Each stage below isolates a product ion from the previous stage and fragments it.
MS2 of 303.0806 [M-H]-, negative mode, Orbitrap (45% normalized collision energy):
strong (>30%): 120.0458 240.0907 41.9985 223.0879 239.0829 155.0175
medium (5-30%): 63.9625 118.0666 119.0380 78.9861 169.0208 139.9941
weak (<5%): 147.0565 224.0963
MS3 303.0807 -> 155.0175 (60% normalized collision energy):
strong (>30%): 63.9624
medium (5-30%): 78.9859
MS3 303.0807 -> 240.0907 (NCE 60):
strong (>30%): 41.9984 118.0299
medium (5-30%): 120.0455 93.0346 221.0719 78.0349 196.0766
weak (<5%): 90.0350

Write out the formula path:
C15H15N2O3S- -(C8H8N2O)-> C7H7O2S-
Q: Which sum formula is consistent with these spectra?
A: C15H16N2O3S
Q: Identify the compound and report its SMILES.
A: CS(=O)(=O)c1ccc(NCc2ccc(C(N)=O)cc2)cc1
